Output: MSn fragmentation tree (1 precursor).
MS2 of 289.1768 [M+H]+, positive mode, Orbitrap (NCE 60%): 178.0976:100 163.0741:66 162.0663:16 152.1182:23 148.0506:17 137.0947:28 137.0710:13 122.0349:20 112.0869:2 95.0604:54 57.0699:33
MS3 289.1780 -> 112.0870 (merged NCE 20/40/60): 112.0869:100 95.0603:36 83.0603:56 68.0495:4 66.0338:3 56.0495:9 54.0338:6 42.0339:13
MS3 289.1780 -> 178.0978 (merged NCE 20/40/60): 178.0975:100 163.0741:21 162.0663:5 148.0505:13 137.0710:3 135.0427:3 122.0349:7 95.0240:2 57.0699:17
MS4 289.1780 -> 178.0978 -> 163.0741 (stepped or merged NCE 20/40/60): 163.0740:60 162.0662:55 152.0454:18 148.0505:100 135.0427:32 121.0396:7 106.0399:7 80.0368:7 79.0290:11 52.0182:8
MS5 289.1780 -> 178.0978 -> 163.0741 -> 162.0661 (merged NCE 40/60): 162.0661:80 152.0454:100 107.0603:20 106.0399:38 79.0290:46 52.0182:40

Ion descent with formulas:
C14H21N6O+ -(C9H11N3O)-> C5H10N3+
C14H21N6O+ -(C5H9N3)-> C9H12N3O+ -(CH3)-> C8H9N3O+ -(H)-> C8H8N3O+
Question: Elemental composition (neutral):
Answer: C14H20N6O
Question: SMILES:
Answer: Cn1cc(CNC(=O)Nc2cnc(C(C)(C)C)nc2)cn1
